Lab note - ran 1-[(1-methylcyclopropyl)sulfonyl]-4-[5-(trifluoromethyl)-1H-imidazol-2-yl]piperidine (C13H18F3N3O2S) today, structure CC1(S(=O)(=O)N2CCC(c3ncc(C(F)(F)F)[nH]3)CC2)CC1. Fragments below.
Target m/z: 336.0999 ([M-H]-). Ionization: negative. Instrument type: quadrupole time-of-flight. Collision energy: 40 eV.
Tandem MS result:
119.017 = 41
134.028 = 53
161.033 = 27
179.020 = 13
189.064 = 100
216.075 = 32
218.091 = 27
336.100 = 98
Collision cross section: 170.2
